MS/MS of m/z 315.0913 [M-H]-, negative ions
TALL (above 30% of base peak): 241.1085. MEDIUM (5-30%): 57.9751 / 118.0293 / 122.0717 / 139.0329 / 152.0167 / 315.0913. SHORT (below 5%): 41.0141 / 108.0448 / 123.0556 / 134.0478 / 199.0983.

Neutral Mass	316.0994
Candidate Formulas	C14H18ClFN2O3 (-1.3 ppm), C10H16F4N4OS (+1.5 ppm), C15H16N4O2S (-2.6 ppm), C11H19ClF2N2O4 (-5.0 ppm); 29 CHNOPSFCl formulas within 5 ppm
Formula	C15H16N4O2S
Smiles	Cc1cc(C)nc(SCC(=O)Nc2oc(C)c(C)c2C#N)n1
Instrument	Orbitrap ID-X
Collision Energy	NCE 20/30/60 merged
